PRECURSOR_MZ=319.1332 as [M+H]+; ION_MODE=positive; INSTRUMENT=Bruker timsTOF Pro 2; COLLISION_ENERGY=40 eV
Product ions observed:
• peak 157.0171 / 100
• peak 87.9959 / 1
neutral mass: 318.1247
formula: C16H19ClN4O
fragments: 157.0171 C6H6ClN2O+
smiles: Cc1ccncc1C1CCN(C(=O)c2nn(C)c(C)c2Cl)C1
